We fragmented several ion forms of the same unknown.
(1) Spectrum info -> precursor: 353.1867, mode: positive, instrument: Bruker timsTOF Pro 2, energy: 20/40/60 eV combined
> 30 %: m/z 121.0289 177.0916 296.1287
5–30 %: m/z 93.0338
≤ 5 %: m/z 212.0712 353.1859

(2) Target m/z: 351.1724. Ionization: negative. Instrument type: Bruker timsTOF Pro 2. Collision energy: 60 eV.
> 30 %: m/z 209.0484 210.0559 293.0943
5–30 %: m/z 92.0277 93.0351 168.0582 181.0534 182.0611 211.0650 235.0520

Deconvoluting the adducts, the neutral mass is 352.1794 from 353.1867 as [M+H]+, 352.1797 from 351.1724 as [M-H]-.
Elemental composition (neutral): C21H24N2O3. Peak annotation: from the [M+H]+ precursor, 296.1287 C18H18NO3+, 177.0916 C11H13O2+, 121.0289 C7H5O2+, 93.0338 C6H5O+. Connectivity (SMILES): CC(C)COc1ccc(C(=O)Nc2cccc(C(=O)NC3CC3)c2)cc1.
